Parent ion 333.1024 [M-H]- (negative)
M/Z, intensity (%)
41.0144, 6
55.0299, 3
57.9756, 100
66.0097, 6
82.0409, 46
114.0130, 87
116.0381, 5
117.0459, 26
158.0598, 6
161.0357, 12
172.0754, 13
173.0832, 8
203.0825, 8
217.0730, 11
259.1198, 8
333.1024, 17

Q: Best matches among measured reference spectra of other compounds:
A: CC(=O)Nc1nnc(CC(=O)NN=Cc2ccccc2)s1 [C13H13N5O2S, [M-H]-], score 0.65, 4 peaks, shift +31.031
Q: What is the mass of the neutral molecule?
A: 334.1100
Q: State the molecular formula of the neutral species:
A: C15H18N4O3S
Q: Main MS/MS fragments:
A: 114.0130 C3H4N3S-, 82.0409 C3H4N3-, 66.0097 C2N3-, 57.9756 CNS-
Q: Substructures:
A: ester; amide; thioether; benzene ring
Q: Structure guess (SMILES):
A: CC(C)OC(=O)c1cccc(NC(=O)CSc2nncn2C)c1
Q: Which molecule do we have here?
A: isopropyl 3-({[(4-methyl-4H-1,2,4-triazol-3-yl)sulfanyl]acetyl}amino)benzoate
Q: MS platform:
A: Orbitrap ID-X, MSn scans merged into one pseudo-MS2
Q: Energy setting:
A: NCE 20/30/40/60 merged
